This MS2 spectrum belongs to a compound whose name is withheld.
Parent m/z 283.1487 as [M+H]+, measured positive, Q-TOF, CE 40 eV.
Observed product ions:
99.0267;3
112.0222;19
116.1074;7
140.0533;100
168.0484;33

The [M+H]+ assignment implies a neutral mass of 283.1487 - 1.0073 = 282.1414 Da.
Filtering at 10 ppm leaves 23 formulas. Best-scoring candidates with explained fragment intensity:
C11H23FN2O3S +0.3 ppm, 6%
C14H22N2O2S +4.3 ppm, 100%
C9H23ClN6S +7.4 ppm, 22%
C9H20F2N6S -8.5 ppm, 75%
C7H19FN8OS +9.8 ppm, 100%
Result: C14H22N2O2S (+4.3 ppm, RDBE 5). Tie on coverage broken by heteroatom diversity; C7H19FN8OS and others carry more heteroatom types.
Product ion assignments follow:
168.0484 C8H10NOS+, loss of C6H13NO
140.0533 C7H10NS+, loss of C7H13NO2
116.1074 C6H14NO+, loss of C8H9NOS
112.0222 C5H6NS+, loss of C9H17NO2
These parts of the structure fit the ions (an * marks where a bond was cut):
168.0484 *C(=O)CCCc1csc(C)n1
140.0533 *CCCc1csc(C)n1
116.1074 *N1CCC(CCO)C1
112.0222 *Cc1csc(C)n1
Confirmed: Cc1nc(CCCC(=O)N2CCC(CCO)C2)cs1 (C14H22N2O2S).
